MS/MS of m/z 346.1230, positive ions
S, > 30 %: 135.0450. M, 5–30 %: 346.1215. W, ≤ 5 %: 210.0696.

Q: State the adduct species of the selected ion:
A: [M+H]+
Q: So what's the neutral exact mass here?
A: 345.1147
Q: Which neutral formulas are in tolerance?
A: C17H19N3O3S (+2.9 ppm), C16H21ClFNO4 (+4.1 ppm), C16H18F3NO4 (-8.9 ppm); 72 CHNOPSFCl formulas within 10 ppm
Q: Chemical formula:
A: C17H19N3O3S
Q: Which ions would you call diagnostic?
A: 135.0450 = methylenedioxybenzyl or methoxybenzoyl
Q: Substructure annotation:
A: amide, tertiary amine, benzene ring, piperazine, thiazole
Q: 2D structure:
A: C1CN(Cc2ccc3c(c2)OCO3)CCN1C(=O)c1csc(C)n1
Q: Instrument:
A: Bruker timsTOF Pro 2
Q: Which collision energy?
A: 20 eV
Q: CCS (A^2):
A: 186.1
